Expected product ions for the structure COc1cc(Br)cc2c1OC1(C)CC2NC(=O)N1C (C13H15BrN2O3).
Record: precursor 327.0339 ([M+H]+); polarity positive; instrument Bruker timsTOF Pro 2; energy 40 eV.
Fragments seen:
mz,intensity
252.9865,999
237.9626,319
209.9682,86
174.0681,31
CCS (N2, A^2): 166.2
